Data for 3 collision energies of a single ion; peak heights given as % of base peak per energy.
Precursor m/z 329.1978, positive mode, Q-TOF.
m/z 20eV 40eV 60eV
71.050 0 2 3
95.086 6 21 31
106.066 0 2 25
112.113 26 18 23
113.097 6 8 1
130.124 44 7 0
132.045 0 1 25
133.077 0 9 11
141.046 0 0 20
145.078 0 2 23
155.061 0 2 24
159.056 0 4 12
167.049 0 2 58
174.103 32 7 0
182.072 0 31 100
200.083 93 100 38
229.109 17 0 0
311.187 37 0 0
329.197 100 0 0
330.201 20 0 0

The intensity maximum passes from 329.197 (C18H25N4O2+) at low energy to 182.072 (C11H8N3+) at high energy.
Q: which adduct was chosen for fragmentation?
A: [M+H]+
Q: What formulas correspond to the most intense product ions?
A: 311.187 C18H23N4O+, 229.109 C12H13N4O+, 200.083 C11H10N3O+, 182.072 C11H8N3+, 174.103 C10H12N3+, 155.061 C10H7N2+, 145.078 C9H9N2+, 141.046 C9H5N2+
Q: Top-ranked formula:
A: C18H24N4O2
Q: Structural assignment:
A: CCC1(CO)CCCN1C(=O)Nc1cn(C)nc1-c1ccccc1
Q: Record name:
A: 2-ethyl-2-(hydroxymethyl)-N-(1-methyl-3-phenyl-1H-pyrazol-4-yl)pyrrolidine-1-carboxamide
